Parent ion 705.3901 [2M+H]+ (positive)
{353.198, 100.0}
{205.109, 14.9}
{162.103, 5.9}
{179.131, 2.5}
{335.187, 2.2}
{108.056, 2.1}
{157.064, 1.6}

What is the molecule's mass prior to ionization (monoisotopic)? 352.1899
What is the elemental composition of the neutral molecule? C20H24N4O2
Deduce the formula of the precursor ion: C40H49N8O4+
SMILES: O=C(NC1CCN(c2cccnn2)CC1)C1(O)CCc2ccccc2C1
Instrument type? Bruker timsTOF Pro 2
Collision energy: stepped 20/40/60 eV
Collision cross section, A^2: 262.5
